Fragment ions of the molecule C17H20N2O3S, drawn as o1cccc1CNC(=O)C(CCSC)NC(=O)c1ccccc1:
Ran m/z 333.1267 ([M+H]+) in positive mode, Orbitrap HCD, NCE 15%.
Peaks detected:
- Dominant [30-100%]: 208.079 [C11H14NOS+]; 236.074 [C12H14NO2S+]; 160.076 [C10H10NO+]
- Intermediate [5-30%]: 81.033 [C5H5O+]; 205.097 [C11H13N2O2+]; 105.034 [C7H5O+]; 98.060 [C5H8NO+]
